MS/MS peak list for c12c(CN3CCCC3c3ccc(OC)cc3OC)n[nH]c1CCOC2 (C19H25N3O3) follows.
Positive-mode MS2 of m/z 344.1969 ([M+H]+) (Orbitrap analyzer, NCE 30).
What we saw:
          mz    Intensity          ion
     344.197          233  C19H26N3O3+
     208.134          175   C12H18NO2+
     206.129          586   C11H16N3O+
     193.123           33    C12H17O2+
     191.107         1000    C12H15O2+
     139.087           40    C7H11N2O+
     137.071          265     C7H9N2O+
      70.065          125       C4H8N+
